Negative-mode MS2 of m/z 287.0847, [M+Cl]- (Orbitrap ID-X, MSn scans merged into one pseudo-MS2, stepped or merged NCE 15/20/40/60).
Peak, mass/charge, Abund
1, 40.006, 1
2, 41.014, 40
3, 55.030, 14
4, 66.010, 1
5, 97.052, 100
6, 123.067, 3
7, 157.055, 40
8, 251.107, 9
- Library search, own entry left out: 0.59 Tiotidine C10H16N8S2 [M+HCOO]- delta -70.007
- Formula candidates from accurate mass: C9H18ClFN4O (-0.1 ppm), C8H18FN4O2P (+0.6 ppm), C17H16O2 (+1.1 ppm), C10H16N6S (-1.7 ppm), C7H14F2N6O2 (+2.7 ppm); 10 CHNOPSFCl formulas within 5 ppm
- Anyone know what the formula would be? C10H16N6S
- Can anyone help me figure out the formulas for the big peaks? 157.055 C5H9N4S-; 97.052 C3H5N4-; 55.030 C2H3N2-; 41.014 CHN2-
- What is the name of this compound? cimetidine
- What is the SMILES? CN=C(NC#N)NCCSCc1nc[nH]c1C
